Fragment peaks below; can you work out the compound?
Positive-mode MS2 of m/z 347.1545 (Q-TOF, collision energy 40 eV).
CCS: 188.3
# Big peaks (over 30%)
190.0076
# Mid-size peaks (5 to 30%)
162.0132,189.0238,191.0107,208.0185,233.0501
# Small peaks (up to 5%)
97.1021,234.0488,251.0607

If [M+H]+ is correct, the neutral compound is 347.1545 - 1.0073 = 346.1472 Da.
Candidates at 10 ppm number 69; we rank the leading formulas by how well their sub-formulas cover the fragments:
C13H25ClF2N2O4 +0.4 ppm, 94%
C14H23FN4O3S -0.8 ppm, 94%
C11H21F3N4O5 +2.4 ppm, 94%
C17H22N4O2S +2.5 ppm, 94%
C13H22N4O7 -4.7 ppm, 94%
Fragment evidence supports C17H22N4O2S and C13H22N4O7 equally; accepted formula C17H22N4O2S at +2.5 ppm with RDBE 9.
Assigned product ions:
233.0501 C10H9N4OS+, loss of C7H14O
190.0076 C8H4N3OS+, loss of C9H19NO
189.0238 C8H5N4S+, loss of C9H18O2
162.0132 C7H4N3S+, loss of C10H19NO2
Each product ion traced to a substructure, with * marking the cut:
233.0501 *CCNC(=O)c1csc(-c2cnccn2)n1
190.0076 *C(=O)c1csc(-c2cnccn2)n1
162.0132 *c1csc(-c2cnccn2)n1
Pretty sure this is CC1CCCCC1OCCNC(=O)c1csc(-c2cnccn2)n1 - formula checks out as C17H22N4O2S.
